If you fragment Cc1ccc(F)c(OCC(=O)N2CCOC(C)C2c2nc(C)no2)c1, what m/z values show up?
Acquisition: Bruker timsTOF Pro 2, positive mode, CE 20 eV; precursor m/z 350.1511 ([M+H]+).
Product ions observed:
  100.0765 ... 77 <C5H10NO+>
  112.0765 ... 24 <C6H10NO+>
  139.0562 ... 97 <C8H8FO+>
  141.0795 ... 213
  184.1091 ... 23
  196.1089 ... 137
  223.0885 ... 23
  224.1025 ... 21 <C10H14N3O3+>
  266.1189 ... 1000 <C14H17FNO3+>
  350.1518 ... 268 <C17H21FN3O4+>
CCS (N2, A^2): 178.2
